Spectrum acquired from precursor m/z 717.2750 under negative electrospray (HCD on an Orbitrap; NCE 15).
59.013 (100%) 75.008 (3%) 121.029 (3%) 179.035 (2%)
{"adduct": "[M+HCOO]-", "formula": "C35H44O13", "fragments": "75.008 C2H3O3-; 59.013 C2H3O2-", "diagnostic_ions": "59.013 = acetate or sugar cross-ring ion", "class": "Diterpenoids", "np_class": "Terpenoids; Diterpenoids; Segetane diterpenoids", "smiles": "CC(=O)OC1C2(O)CC(C)C(OC(=O)c3ccccc3)C2C(OC(=O)CO)C2(OC(C)=O)CC3C(=O)C(C)(C)CC3C1(C)C2OC(C)=O", "main_family": "Euphorbiaceae"}
